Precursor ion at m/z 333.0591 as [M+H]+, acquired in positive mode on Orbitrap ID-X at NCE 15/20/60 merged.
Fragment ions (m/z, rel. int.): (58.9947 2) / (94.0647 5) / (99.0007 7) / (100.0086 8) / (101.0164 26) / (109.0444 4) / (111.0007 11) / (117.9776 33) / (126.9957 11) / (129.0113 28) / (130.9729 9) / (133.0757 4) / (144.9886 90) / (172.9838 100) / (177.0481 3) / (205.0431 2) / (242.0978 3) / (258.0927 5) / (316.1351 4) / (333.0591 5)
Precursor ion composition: C13H13N6OS2+. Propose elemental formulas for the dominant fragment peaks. 172.9838 C5H5N2OS2+, 144.9886 C4H5N2S2+, 129.0113 C4H5N2OS+, 126.9957 C4H3N2OS+, 111.0007 C4H3N2S+, 101.0164 C3H5N2S+, 100.0086 C3H4N2S+, 99.0007 C3H3N2S+. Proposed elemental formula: C13H12N6OS2. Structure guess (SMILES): Cc1ccc(-n2nnnc2SCC(=O)Nc2nccs2)cc1.
